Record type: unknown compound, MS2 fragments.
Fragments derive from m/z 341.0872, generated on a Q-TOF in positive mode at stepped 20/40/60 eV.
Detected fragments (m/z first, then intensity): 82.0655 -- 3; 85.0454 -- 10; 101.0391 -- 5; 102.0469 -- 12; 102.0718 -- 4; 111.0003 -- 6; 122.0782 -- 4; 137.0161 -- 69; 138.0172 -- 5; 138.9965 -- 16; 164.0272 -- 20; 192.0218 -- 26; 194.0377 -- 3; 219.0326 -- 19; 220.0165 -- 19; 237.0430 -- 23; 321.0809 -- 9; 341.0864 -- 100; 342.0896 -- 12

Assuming [M+H]+, what neutral mass results? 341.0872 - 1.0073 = 340.0799 Da.
Of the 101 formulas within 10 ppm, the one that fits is C16H15ClF2N2O2 (+2.7 ppm, RDBE 9).
Assigned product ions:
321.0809 C16H15ClFN2O2+, loss of hydrogen fluoride (FH)
237.0430 C11H10ClN2O2+, loss of C5H6F2
220.0165 C11H7ClNO2+, loss of C5H9F2N
122.0782 C5H10F2N+, loss of C11H6ClNO2
102.0718 C5H9FN+, loss of C11H7ClFNO2
85.0454 C5H6F+, loss of C11H10ClFN2O2
82.0655 C5H8N+, loss of C11H8ClF2NO2
Structural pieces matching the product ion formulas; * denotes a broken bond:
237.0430 *NC(=O)Cc1coc(-c2ccc(Cl)cc2)n1
220.0165 *C(=O)Cc1coc(-c2ccc(Cl)cc2)n1
122.0782 *NC1CCC(F)(F)C1
Record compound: 2-[2-(4-chlorophenyl)-1,3-oxazol-4-yl]-N-(3,3-difluorocyclopentyl)acetamide [C16H15ClF2N2O2] O=C(Cc1coc(-c2ccc(Cl)cc2)n1)NC1CCC(F)(F)C1
